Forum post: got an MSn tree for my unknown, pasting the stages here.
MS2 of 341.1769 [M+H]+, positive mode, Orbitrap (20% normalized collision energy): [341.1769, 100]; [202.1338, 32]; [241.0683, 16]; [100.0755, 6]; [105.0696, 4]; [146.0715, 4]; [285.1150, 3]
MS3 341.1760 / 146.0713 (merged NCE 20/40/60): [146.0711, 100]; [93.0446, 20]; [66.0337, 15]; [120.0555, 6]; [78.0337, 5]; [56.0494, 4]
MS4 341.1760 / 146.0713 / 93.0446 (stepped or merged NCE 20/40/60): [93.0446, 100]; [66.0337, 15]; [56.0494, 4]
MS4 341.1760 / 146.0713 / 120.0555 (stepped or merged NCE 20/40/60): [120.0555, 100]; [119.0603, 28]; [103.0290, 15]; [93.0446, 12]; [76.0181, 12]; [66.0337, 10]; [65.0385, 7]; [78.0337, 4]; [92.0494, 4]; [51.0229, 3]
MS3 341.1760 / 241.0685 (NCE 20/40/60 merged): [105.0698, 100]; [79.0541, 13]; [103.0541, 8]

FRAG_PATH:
C19H22FN4O+, minus C11H14FNO gives C8H8N3+, minus C3H3N gives C5H5N2+
C19H22FN4O+, minus C11H14FNO gives C8H8N3+, minus C2H2 gives C6H6N3+
formula	C19H21FN4O
smiles	CC(C)Cn1c(CCNC(=O)c2ccccc2F)nc2cccnc21
name	2-FLUORO-N-{2-[3-(2-METHYLPROPYL)-3H-IMIDAZO[4,5-B]PYRIDIN-2-YL]ETHYL}BENZAMIDE
